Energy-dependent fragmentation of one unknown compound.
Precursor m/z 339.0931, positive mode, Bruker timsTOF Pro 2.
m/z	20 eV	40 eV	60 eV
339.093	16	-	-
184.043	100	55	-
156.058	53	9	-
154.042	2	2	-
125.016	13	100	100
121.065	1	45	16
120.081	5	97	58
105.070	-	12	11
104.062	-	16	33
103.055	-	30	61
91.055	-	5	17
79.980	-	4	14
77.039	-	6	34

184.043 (C8H10NO2S+) is most intense at low collision energy but is overtaken by 125.016 (C7H6Cl+) at high collision energy.
Adduct: [M+H]+
Fragments: 184.043 C8H10NO2S+; 156.058 C8H11ClN+; 125.016 C7H6Cl+; 120.081 C8H10N+; 105.070 C8H9+; 104.062 C8H8+; 103.055 C8H7+; 91.055 C7H7+
Formula: C16H19ClN2O2S
Smiles: CC(c1ccc(S(N)(=O)=O)cc1)N(C)Cc1cccc(Cl)c1
